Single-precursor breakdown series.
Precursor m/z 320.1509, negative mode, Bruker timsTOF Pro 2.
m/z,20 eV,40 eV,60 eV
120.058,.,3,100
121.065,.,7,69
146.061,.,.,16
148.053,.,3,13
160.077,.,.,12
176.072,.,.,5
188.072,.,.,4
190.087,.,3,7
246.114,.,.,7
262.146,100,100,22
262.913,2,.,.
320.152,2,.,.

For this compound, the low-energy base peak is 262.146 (C15H20NO3-) and the high-energy base peak is 120.058 (C8H8O-).
- Adduct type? [M-H]-
- Main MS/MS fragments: 262.146 C15H20NO3-; 160.077 C10H10NO-; 148.053 C9H8O2-; 146.061 C9H8NO-; 121.065 C8H9O-; 120.058 C8H8O-
- Proposed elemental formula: C17H23NO5
- Give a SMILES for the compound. Cc1cc(C(=O)N2CCOCCC2C)cc(C)c1OCC(=O)O
- Name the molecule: 2-[2,6-dimethyl-4-(5-methyl-1,4-oxazepane-4-carbonyl)phenoxy]acetic acid
